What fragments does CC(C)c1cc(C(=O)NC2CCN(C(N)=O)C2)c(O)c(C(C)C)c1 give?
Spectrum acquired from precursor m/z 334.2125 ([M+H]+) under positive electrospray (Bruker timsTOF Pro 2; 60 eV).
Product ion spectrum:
Dominant [above 30% of base peak]: m/z 91.055 107.050 205.123
Intermediate [5-30%]: m/z 79.054 105.070 107.086 149.096 162.104
Ion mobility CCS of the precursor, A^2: 184.8
